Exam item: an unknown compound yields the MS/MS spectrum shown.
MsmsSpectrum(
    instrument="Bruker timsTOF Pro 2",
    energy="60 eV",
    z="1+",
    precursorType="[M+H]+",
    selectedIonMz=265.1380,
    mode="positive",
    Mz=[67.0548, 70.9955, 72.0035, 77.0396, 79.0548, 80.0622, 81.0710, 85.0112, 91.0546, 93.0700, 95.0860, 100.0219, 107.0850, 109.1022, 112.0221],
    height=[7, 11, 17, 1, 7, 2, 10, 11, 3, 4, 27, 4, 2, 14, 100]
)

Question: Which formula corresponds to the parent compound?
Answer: C14H20N2OS
Question: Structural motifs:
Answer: amide, thiazole
Question: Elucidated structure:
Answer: Cc1csc(CNC(=O)CC2CC3CCC2C3)n1
Question: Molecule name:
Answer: 2-{bicyclo[2.2.1]heptan-2-yl}-N-[(4-methyl-1,3-thiazol-2-yl)methyl]acetamide
